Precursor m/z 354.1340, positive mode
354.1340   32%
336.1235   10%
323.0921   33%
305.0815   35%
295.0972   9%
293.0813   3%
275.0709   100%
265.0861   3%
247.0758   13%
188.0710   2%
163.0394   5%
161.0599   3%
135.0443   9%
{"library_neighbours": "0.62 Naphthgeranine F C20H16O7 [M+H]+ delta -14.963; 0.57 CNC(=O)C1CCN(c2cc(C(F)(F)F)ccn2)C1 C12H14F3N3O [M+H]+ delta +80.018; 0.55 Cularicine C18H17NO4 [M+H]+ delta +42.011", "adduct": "[M+H]+", "formula": "C20H19NO5", "neutral_losses": "CH5N (methylamine) to 323.0921", "class": "Hexahydrobenzophenanthridine alkaloids", "np_class": "Alkaloids > Tyrosine alkaloids", "smiles": "CN1Cc2c(ccc3c2OCO3)C2C(O)Cc3cc4c(cc3C21)OCO4", "name": "Chelidonine", "main_family": "Papaveraceae", "instrument": "Orbitrap ID-X", "collision_energy": "NCE 30"}
